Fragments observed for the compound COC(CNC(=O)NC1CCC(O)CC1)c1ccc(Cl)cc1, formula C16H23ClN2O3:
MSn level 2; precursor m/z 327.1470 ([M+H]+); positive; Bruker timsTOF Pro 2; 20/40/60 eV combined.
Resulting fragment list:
91.0544 ... 9%; 118.0654 ... 37%; 119.0732 ... 66%; 154.0423 ... 100%; 295.1212 ... 25%
CCS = 183.6
